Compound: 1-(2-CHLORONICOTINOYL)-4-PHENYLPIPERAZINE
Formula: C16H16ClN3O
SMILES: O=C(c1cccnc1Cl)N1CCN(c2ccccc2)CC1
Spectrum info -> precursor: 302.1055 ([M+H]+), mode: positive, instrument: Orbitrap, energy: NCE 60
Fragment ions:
- high [30-100%]: 139.990
- mid [5-30%]: 130.005; 120.081; 111.995
- low [0-5%]: 94.028; 76.018
